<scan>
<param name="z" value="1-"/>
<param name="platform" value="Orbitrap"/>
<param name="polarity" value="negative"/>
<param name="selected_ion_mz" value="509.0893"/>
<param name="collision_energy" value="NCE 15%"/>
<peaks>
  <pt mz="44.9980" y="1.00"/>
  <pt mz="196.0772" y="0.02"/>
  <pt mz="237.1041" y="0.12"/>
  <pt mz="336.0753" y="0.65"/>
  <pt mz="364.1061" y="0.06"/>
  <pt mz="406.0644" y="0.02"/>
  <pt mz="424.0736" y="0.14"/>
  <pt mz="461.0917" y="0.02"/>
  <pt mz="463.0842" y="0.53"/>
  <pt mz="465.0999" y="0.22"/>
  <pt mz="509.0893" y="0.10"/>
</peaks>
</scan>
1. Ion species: [M+HCOO]-
2. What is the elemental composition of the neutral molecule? C21H16F4N4O2S
3. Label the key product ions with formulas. 465.0999 C21H17F4N4O2S-, 463.0842 C21H15F4N4O2S-, 237.1041 C12H14FN2O2-
4. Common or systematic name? Enzalutamide
5. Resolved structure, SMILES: CNC(=O)c1ccc(N2C(=S)N(c3ccc(C#N)c(C(F)(F)F)c3)C(=O)C2(C)C)cc1F
